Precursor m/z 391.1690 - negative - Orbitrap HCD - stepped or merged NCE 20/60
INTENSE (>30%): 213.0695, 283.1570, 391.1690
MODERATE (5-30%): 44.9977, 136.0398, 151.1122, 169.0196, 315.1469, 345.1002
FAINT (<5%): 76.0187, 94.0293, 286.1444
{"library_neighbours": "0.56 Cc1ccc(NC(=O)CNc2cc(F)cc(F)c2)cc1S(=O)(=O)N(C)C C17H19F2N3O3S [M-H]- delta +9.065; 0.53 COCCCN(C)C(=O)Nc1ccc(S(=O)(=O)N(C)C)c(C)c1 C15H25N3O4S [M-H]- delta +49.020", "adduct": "[M-H]-", "formula": "C20H28N2O4S", "fragments": "283.1570 C18H21NO2-; 213.0695 C9H13N2O2S-; 169.0196 C7H7NO2S-; 151.1122 C10H15O-", "rdbe": "8", "smiles": "Cc1ccc(S(=O)(=O)N(C)C)cc1NC(=O)C12CCC(C)(C(=O)C1)C2(C)C"}
